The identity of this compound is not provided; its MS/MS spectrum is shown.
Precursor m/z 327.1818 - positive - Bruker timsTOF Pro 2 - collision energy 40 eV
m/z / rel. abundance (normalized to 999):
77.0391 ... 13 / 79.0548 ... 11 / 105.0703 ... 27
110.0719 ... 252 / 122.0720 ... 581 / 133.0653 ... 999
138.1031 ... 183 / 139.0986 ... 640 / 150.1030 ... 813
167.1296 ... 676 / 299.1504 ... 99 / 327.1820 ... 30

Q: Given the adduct [M+H]+, what is the neutral mass? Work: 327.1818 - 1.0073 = 326.1745 Da.
33 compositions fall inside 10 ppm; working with C18H22N4O2 (+0.8 ppm; RDBE 10).
Diagnostic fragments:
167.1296 C8H15N4+, loss of C10H8O2
150.1030 C8H12N3+, loss of C10H11NO2
139.0986 C6H11N4+, loss of C12H12O2
133.0653 C9H9O+, loss of C9H14N4O
122.0720 C6H8N3+, loss of C12H15NO2
Substructure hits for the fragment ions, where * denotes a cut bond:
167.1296 *NCc1nnc(C2CCC2)n1C
150.1030 *Cc1nnc(C2CCC2)n1C
133.0653 *Cc1ccc2c(c1)CCO2
122.0720 *c1nnc(C2CCC2)n1*
Formula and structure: C18H22N4O2; c1cc2c(cc1CC(=O)NCc1nnc(C3CCC3)n1C)CCO2
